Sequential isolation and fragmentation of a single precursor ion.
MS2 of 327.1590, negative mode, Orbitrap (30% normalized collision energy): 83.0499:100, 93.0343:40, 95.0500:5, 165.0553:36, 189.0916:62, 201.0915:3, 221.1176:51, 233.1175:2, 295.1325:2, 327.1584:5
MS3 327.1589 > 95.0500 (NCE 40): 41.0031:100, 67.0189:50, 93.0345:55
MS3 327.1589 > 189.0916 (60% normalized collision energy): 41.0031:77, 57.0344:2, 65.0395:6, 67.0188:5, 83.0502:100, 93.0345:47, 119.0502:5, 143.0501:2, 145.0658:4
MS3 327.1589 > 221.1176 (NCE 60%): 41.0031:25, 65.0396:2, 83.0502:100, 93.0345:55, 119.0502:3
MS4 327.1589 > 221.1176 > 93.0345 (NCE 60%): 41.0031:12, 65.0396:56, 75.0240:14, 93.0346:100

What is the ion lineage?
C20H23O4- -(C14H16O3)-> C6H7O-
C20H23O4- -(C8H10O2)-> C12H13O2-
C20H23O4- -(C7H6O)-> C13H17O3- -(C7H12O2)-> C6H5O-
Q: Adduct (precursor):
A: [M-H]-
Q: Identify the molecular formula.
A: C20H24O4
Q: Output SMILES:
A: C(CCc1ccc(O)cc1)(CC(=O)CCc1ccc(O)cc1)OC
